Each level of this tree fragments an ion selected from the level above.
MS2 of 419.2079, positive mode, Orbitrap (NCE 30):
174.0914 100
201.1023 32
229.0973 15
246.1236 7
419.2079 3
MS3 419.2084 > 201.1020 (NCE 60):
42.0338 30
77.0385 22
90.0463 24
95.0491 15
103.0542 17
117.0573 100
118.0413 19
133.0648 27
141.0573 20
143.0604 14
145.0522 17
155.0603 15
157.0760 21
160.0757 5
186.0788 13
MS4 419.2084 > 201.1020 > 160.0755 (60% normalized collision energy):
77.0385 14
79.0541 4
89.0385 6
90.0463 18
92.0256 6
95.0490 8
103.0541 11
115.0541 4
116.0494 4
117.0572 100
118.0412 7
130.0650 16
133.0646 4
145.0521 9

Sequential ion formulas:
C24H27N4O3+ -(C12H14N2O2)-> C12H13N2O+ -(C2H3N)-> C10H10NO+
Adduct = [M+H]+
Formula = C24H26N4O3
Class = Azoles / Pyrazoles
Smiles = COc1ccc(-c2n[nH]c(C)c2CC(=O)NCCc2c[nH]c3ccc(OC)cc23)cc1
